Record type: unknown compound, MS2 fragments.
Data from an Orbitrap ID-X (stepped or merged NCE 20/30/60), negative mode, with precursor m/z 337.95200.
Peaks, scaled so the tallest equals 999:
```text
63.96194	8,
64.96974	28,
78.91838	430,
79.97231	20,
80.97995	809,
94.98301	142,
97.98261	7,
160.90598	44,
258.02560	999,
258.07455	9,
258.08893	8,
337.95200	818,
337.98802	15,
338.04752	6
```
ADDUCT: [M-H]-
FORMULA: C10H14BrNO3S2
SMILES: O=S(=O)(NCC1CCOCC1)c1ccc(Br)s1
